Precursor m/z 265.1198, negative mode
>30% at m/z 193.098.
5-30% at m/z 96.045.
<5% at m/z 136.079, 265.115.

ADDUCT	[M-H]-
CANDIDATE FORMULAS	C13H18N2O4 (+1.6 ppm), C11H20F2N2OS (+2.4 ppm), C8H19ClN6O2 (+4.8 ppm), C11H15FN6O (-7.7 ppm), C13H18F4O (-8.6 ppm); 16 CHNOPSFCl formulas within 10 ppm
FORMULA	C13H18N2O4
FRAGMENTS	193.098 C10H13N2O2-, 96.045 C5H6NO-
RDBE	6
SMILES	c1(C)onc(C)c1C(=O)N(CCC(=O)O)CC1CC1
INSTRUMENT	Bruker timsTOF Pro 2
COLLISION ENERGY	20 eV
CCS	172.7
